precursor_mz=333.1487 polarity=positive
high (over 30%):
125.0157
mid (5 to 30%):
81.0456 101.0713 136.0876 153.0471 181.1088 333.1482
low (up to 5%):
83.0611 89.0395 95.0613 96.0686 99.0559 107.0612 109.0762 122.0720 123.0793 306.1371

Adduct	[M+H]+
Formula	C17H21ClN4O
Smiles	CCC(NC(=O)CN1CCn2cncc2C1)c1ccc(Cl)cc1
Instrument	Bruker timsTOF Pro 2
Collision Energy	40 eV
Ccs	173.5
